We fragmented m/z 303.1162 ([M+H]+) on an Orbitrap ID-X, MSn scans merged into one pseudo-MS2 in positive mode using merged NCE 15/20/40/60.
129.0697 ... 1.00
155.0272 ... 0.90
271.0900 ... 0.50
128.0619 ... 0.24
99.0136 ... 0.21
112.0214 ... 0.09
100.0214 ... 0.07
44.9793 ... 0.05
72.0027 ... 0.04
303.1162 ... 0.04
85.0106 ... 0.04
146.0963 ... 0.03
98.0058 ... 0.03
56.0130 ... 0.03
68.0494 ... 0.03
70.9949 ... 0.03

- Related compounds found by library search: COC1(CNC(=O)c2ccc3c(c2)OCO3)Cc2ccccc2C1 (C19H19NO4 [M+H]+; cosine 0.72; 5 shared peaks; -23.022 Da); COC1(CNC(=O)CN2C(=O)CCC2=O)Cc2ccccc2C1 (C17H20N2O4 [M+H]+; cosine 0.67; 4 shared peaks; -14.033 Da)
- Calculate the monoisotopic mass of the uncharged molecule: 302.1089
- Which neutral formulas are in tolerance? C16H18N2O2S (+0.1 ppm), C15H20ClFO3 (+1.4 ppm), C13H19FN2O3S (-3.7 ppm), C10H21Cl2FN4O (+4.2 ppm); 23 CHNOPSFCl formulas within 5 ppm
- MolecularFormula: C16H18N2O2S
- Formula, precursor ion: C16H19N2O2S+
- Report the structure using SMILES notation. COC1(CNC(=O)Nc2cccs2)Cc2ccccc2C1
